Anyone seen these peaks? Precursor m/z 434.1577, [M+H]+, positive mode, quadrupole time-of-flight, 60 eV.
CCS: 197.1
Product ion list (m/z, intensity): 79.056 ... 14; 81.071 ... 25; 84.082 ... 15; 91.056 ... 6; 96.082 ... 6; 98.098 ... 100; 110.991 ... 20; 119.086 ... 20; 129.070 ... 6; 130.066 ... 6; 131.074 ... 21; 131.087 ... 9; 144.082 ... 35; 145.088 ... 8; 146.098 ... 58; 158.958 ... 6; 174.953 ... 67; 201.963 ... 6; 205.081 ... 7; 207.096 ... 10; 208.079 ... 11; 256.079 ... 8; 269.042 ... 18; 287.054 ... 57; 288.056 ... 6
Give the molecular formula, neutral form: C21H27N3O3S2. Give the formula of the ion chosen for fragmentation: C21H28N3O3S2+. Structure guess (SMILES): Cc1ccc2c(c1)CN(S(=O)(=O)c1ccsc1C(=O)NCC1CCCCN1)CC2.
